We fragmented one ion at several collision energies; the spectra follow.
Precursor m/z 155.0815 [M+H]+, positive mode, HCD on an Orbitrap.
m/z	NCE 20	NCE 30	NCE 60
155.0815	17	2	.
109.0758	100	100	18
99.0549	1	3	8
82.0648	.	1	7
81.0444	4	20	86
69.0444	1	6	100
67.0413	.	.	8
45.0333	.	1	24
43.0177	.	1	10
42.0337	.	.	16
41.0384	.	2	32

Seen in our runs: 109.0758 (C6H9N2+) tops the low-energy scan, 69.0444 (C3H5N2+) tops the high-energy scan.
What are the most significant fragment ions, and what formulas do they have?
109.0758 C6H9N2+, 81.0444 C4H5N2+, 69.0444 C3H5N2+, 45.0333 C2H5O+, 41.0384 C3H5+
What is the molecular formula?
C7H10N2O2
Resolved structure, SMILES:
OC(=O)C(CC)n1cccn1
Common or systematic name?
2-(1H-pyrazol-1-yl)butanoic acid
